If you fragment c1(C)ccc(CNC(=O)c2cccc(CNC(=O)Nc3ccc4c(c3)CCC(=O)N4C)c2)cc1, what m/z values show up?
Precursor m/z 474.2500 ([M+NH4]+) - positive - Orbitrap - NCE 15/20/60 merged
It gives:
457.2228[17]  281.1651[23]  201.0658[5]  189.1022[3]  177.1023[42]
162.0786[4]  160.0392[4]  135.0914[4]  121.0758[4]  105.0696[100]
103.0539[3]  79.0539[6]
